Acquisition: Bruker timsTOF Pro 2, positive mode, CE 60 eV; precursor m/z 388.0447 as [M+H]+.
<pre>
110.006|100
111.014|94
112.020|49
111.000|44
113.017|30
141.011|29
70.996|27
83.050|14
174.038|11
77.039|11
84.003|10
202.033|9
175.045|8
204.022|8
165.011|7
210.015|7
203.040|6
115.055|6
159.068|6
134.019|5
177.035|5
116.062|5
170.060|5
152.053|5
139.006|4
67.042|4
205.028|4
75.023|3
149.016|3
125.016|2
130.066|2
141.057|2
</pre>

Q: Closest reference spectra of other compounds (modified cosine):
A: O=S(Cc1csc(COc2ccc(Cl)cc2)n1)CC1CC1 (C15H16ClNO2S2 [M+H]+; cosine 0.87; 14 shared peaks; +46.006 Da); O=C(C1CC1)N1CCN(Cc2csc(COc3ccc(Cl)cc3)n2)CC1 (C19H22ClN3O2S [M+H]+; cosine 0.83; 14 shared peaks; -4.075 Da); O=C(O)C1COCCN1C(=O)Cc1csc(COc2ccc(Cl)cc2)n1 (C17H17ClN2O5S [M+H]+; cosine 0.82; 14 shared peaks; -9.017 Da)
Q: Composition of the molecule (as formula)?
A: C16H18ClNO4S2
Q: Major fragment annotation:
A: 112.020 C5H6NS+, 111.014 C5H5NS+, 110.006 C5H4NS+
Q: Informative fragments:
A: 77.039 = phenyl
Q: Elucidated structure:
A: O=S(=O)(Cc1csc(COc2ccc(Cl)cc2)n1)CC1CCOC1
